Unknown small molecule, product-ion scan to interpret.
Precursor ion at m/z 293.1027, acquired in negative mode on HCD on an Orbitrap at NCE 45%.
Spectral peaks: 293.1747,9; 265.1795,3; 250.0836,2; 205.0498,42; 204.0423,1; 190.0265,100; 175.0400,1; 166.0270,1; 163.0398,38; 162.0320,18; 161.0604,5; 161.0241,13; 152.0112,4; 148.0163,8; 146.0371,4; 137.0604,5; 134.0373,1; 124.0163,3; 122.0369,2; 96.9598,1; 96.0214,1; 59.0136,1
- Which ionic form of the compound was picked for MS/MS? [M-H]-
- Identify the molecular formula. C15H18O6
- Molecule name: 3-(2,4-dihydroxypentyl)-8-hydroxy-6-methoxyisochromen-1-one
- Elucidated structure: c1(OC)cc(O)c2c(=O)oc(CC(O)CC(C)O)cc2c1
